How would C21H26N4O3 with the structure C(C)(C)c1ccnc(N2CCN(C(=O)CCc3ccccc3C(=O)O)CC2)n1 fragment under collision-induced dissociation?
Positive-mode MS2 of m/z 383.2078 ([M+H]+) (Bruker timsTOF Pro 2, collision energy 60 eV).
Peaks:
+++ (over 30%): [103.055 [C8H7+] 131.050 [C9H7O+] 164.119 [C9H14N3+] 149.095]
++ (5 to 30%): [77.039 [C6H5+] 190.134 [C11H16N3+] 174.102 [C10H12N3+] 148.087 [C8H10N3+] 175.110 138.103 [C7H12N3+] 160.087 [C9H10N3+] 133.066 [C9H9O+] 146.071 [C8H8N3+] 134.072 [C7H8N3+] 121.064 [C8H9O+] 191.132 105.070 [C8H9+] 147.079 115.054 [C9H7+]]
+ (up to 5%): [135.044 [C8H7O2+]]
